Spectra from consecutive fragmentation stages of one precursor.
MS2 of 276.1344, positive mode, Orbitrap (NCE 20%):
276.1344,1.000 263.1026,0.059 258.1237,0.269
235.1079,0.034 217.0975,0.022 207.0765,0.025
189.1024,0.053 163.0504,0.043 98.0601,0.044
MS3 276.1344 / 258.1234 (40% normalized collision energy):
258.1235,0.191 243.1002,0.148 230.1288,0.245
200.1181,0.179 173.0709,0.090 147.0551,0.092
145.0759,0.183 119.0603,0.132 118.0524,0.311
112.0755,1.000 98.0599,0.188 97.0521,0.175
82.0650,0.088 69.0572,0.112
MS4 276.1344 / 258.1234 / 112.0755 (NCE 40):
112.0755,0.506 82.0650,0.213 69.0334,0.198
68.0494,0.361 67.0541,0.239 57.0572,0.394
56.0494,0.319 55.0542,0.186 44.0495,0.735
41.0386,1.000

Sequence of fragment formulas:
C14H18N3O3+, minus H2O gives C14H16N3O2+, minus C8H6N2O gives C6H10NO+
- PRECURSOR_TYPE: [M+H]+
- Candidate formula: C14H17N3O3
- What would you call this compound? N-methyl-5-{7-oxa-4-azaspiro[2.5]octane-4-carbonyl}pyridine-2-carboxamide
- Canonical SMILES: CNC(=O)c1ccc(C(=O)N2CCOCC23CC3)cn1
